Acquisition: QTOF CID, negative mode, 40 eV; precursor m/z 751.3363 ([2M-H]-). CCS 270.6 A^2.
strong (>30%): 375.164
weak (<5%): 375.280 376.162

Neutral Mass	376.1711
Formula	C19H22F2N4O2
Fragments	375.164 C19H21F2N4O2-
